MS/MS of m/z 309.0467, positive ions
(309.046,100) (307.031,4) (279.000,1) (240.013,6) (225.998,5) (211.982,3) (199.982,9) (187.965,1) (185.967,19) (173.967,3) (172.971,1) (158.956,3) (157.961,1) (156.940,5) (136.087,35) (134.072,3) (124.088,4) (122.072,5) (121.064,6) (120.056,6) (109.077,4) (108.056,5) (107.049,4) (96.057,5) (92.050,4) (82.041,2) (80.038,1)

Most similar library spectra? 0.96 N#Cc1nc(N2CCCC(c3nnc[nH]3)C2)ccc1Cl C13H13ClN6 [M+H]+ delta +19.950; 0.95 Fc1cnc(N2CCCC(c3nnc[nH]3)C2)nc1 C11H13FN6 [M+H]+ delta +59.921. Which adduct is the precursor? [M+H]+. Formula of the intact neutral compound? C11H13BrN6. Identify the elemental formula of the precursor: C11H14BrN6+. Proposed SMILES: Brc1cnc(N2CCCC(c3nnc[nH]3)C2)nc1. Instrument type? Bruker timsTOF Pro 2. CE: 20/40/60 eV combined. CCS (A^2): 158.7.
